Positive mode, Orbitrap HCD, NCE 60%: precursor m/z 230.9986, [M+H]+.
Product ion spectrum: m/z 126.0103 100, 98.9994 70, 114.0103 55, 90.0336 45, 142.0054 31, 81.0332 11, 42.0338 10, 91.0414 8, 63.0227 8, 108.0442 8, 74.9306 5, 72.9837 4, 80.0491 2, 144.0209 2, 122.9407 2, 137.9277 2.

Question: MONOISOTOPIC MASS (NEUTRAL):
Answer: 229.9917
Question: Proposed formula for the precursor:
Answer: C8H8ClN2O2S+
Question: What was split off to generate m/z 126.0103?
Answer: C2H3NO2S
Question: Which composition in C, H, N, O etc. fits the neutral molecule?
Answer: C8H7ClN2O2S
Question: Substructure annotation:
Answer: aniline nitrogen, sulfonamide, benzene ring, aryl chloride
Question: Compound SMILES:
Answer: CC1=NS(=O)(=O)c2cc(Cl)ccc2N1
Question: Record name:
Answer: diazoxide
